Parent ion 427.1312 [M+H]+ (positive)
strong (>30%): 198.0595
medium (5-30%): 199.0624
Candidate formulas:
C18H15F5N6O (+2.8 ppm), C20H21F3N2O3S (+3.3 ppm), C26H19FN2OS (+8.7 ppm); 254 CHNOPSFCl formulas within 10 ppm
Elemental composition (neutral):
C20H21F3N2O3S
Predicted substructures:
sulfone, urea, benzene ring, trifluoromethyl
SMILES:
C(=O)(NC(C)Cc1ccc(C(F)(F)F)cc1)N1CCS(=O)(=O)c2ccccc2C1
MS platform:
Bruker timsTOF Pro 2
Energy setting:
20 eV
Collision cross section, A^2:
183.5
